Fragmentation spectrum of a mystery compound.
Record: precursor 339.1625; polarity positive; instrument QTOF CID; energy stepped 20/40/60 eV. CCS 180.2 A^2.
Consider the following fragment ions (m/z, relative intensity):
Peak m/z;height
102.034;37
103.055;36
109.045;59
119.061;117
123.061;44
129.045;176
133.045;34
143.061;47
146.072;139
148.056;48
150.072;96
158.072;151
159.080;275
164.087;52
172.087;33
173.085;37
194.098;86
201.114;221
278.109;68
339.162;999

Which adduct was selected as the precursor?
[M+H]+
Molecular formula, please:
C19H19FN4O
Notes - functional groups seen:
tertiary amine, aniline nitrogen, benzene ring, morpholine, pyrimidine, aryl fluoride
Predicted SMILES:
Nc1nc(CN2CCOC(c3cccc(F)c3)C2)nc2ccccc12
Name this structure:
2-{[2-(3-fluorophenyl)morpholin-4-yl]methyl}quinazolin-4-amine
